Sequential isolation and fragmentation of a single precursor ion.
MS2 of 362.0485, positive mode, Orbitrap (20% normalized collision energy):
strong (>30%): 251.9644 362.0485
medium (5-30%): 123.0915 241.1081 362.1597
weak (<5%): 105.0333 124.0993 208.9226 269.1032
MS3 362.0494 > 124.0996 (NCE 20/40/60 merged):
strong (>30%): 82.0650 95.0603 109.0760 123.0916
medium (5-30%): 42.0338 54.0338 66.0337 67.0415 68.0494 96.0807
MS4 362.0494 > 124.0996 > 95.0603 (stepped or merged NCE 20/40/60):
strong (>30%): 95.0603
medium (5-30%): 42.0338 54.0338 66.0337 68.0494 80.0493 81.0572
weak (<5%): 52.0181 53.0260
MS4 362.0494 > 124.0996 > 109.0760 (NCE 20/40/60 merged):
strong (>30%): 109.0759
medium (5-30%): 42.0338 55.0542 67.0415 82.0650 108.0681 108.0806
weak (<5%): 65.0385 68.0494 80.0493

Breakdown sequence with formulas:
C14H18Cl2N3O2S+ -(C7H6Cl2NO2S)-> C7H12N2+ -(C2H5)-> C5H7N2+
C14H18Cl2N3O2S+ -(C7H6Cl2NO2S)-> C7H12N2+ -(CH3)-> C6H9N2+
Which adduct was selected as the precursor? [M+H]+
Suggest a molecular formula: C14H17Cl2N3O2S
Proposed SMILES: CCn1ncc(CN(C)S(=O)(=O)c2cc(Cl)ccc2Cl)c1C
